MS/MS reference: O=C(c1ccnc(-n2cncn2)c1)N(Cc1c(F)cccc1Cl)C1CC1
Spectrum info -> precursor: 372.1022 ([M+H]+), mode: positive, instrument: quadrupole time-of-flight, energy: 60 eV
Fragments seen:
77.0259 6
92.0370 8
107.0294 9
119.0480 61
133.0639 11
143.0063 100
145.0432 10
146.0626 41
147.0704 9
185.0826 6
187.0620 17
